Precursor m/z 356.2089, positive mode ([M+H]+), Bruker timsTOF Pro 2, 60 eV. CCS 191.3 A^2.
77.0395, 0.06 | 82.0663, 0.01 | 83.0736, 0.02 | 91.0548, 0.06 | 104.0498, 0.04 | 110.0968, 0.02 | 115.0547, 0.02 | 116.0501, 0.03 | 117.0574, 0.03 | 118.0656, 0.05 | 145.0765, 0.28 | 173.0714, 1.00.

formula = C19H25N5O2
precursor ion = C19H26N5O2+
fragments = 173.0714 C10H9N2O+; 145.0765 C9H9N2+; 118.0656 C8H8N+; 91.0548 C7H7+; 77.0395 C6H5+
smiles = Cc1ccc2c(C(=O)NC3(C)CCN(C4CCNC4=O)C3)cnn2c1C
